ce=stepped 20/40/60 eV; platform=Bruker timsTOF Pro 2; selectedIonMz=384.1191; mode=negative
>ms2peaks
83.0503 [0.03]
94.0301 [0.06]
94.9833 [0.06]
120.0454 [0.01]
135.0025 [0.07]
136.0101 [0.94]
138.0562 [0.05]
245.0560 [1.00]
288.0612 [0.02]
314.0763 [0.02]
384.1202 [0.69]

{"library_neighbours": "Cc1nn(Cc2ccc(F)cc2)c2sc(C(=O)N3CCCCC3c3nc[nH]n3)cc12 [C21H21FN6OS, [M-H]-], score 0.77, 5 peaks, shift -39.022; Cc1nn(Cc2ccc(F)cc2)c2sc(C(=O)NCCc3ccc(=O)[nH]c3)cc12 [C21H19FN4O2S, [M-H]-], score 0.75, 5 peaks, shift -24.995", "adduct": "[M-H]-", "candidate_formulas": "C20H20FN3O2S (+0.9 ppm), C16H23ClF3NO4 (-1.0 ppm), C16H26ClF2NO3S (-6.8 ppm), C17H21ClF5NO (+8.3 ppm), C10H21F5N5O3P (-10.0 ppm); 122 CHNOPSFCl formulas within 10 ppm", "formula": "C20H20FN3O2S", "fragments": "245.0560 C13H10FN2S-; 138.0562 C7H8NO2-; 136.0101 C6H4N2S-; 135.0025 C6H3N2S-; 94.0301 C5H4NO-", "groups": "amide; alcohol; benzene ring; thiophene; pyrazole; aryl fluoride", "smiles": "Cc1nn(Cc2ccc(F)cc2)c2sc(C(=O)NC3CC34CC(O)C4)cc12"}
